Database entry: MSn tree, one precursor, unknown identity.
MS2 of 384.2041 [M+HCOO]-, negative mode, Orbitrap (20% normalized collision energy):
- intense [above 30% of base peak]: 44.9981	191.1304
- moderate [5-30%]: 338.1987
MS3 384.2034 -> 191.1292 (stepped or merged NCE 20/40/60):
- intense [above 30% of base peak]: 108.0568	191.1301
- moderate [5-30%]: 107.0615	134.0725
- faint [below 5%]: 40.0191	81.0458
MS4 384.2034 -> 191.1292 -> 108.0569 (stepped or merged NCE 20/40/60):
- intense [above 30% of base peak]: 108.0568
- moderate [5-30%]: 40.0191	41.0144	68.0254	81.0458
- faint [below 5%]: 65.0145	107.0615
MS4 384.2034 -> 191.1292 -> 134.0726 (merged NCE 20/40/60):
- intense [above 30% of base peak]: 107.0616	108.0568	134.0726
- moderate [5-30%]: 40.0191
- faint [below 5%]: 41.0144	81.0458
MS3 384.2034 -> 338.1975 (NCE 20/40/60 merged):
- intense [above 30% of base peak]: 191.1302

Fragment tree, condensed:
C20H26N5O3- -(C10H11NO3)-> C10H15N4- -(C5H9N)-> C5H6N3-
C20H26N5O3- -(C10H11NO3)-> C10H15N4- -(C3H7N)-> C7H8N3-
C20H26N5O3- -(CH2O2)-> C19H24N5O-
Formula: C19H25N5O
Smiles: Cc1cc(NC2CCN(C(=O)Nc3ccc(C)c(C)c3)CC2)ncn1
Name: N-(3,4-Dimethylphenyl)-4-[(6-methylpyrimidin-4-yl)amino]piperidine-1-carboxamide
